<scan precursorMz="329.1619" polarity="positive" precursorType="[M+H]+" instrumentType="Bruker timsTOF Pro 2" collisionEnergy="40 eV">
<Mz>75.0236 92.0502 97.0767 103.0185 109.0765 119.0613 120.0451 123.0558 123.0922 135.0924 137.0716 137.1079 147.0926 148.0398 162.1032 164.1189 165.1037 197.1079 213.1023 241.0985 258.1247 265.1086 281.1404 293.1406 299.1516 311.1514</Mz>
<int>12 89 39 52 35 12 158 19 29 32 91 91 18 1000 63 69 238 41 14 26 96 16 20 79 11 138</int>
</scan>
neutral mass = 328.1535
precursor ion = C17H21N4O3+
fragments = 311.1514 C17H19N4O2+, 258.1247 C14H16N3O2+, 165.1037 C9H13N2O+, 148.0398 C8H6NO2+, 120.0451 C7H6NO+
neutral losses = H2O (water) to 311.1514
formula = C17H20N4O3
rdbe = 10
groups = amide, benzene ring, imidazole
name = N1-[(2S,3S)-2-(1-ethyl-1H-imidazol-2-yl)oxolan-3-yl]benzene-1,3-dicarboxamide
smiles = CCn1ccnc1C1OCCC1NC(=O)c1cccc(C(N)=O)c1
